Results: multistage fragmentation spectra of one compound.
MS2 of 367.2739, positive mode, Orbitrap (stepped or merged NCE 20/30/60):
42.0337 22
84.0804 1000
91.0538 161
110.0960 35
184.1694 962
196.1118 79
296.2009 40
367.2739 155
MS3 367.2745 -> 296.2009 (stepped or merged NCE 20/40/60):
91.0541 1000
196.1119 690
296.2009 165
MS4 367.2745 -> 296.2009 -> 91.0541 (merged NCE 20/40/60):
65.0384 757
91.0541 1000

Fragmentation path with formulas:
C24H35N2O+ -(C4H9N)-> C20H26NO+ -(C13H19NO)-> C7H7+
{"adduct": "[M+H]+", "formula": "C24H34N2O", "smiles": "CC(C)COCC(CN(Cc1ccccc1)c1ccccc1)N1CCCC1", "name": "bepridil"}
